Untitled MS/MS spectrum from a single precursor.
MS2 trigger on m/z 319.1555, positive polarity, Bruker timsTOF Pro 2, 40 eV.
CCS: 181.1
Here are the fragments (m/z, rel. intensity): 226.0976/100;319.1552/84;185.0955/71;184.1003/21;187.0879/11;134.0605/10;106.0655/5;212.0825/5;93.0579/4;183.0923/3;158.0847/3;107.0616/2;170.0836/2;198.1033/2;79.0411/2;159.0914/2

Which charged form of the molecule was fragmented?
[M+H]+
Monoisotopic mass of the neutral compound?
318.1481
Ion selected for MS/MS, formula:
C19H19N4O+
Fragment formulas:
226.0976 C13H12N3O+; 134.0605 C8H8NO+; 106.0655 C7H8N+
To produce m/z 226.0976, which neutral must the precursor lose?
C6H7N
Deduce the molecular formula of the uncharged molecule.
C19H18N4O
What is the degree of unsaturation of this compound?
13
Best-matching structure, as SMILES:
O=C(CCc1cccnc1)Nc1ccc(Nc2ccncc2)cc1
